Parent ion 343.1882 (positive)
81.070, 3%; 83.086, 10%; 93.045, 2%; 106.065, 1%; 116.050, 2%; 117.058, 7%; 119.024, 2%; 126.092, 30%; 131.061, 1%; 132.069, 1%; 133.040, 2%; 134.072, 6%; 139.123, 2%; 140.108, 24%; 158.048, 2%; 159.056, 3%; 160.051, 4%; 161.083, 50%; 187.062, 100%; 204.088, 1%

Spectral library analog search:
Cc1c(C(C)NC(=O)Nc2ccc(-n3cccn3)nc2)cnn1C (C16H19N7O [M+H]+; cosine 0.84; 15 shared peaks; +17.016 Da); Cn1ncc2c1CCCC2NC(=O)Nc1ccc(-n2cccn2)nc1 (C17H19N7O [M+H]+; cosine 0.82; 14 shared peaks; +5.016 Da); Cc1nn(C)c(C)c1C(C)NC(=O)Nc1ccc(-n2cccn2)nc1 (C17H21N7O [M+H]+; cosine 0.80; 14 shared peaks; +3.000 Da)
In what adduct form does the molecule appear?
[M+H]+
Proposed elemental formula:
C17H22N6O2
In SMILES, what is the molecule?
n1cccn1-c1ccc(NC(=O)NC2CCC(C(=O)NC)CC2)cn1
MS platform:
Bruker timsTOF Pro 2
CE:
40 eV
CCS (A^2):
184.4
